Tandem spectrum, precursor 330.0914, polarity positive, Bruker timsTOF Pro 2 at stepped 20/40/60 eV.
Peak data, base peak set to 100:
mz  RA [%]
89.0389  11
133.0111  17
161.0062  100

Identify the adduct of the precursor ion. [M+H]+
Give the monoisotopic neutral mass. 329.0834
Which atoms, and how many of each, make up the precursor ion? C16H16N3O3S+
Which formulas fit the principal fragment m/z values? 161.0062 C9H5OS+; 133.0111 C8H5S+
Assign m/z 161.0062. C9H5OS+
Loss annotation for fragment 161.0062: C7H11N3O2
What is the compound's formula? C16H15N3O3S
In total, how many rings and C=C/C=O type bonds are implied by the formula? 11
What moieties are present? amide, benzene ring, morpholine, thiophene
What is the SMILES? Cc1nnc(C2COCCN2C(=O)c2csc3ccccc23)o1
Annotated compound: 4-(1-benzothiophene-3-carbonyl)-3-(5-methyl-1,3,4-oxadiazol-2-yl)morpholine
